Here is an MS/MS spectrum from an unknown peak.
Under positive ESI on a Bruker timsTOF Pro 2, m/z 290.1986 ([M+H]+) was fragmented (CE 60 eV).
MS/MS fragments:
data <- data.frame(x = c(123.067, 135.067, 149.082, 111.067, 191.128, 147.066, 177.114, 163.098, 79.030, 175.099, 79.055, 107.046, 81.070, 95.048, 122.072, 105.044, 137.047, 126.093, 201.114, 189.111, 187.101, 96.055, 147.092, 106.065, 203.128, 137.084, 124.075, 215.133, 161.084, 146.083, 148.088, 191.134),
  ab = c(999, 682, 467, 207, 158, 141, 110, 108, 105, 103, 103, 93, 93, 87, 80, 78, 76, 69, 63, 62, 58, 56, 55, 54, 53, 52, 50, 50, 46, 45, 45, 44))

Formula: C15H23N5O
Smiles: CC1CCC(C(N)=O)CN1c1cc(NCC2CC2)ncn1
